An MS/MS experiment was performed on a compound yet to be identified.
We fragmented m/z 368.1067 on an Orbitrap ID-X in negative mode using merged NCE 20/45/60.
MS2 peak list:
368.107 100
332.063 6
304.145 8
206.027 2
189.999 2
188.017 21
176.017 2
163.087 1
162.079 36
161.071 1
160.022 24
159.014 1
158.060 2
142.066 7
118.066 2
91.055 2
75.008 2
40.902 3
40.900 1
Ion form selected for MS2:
[M-H]-
What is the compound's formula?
C19H19N3O3S
Annotation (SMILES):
c1cnc2c(S(=O)(=O)Nc3ccc(CC(=O)NC)cc3)c(C)ccc2c1
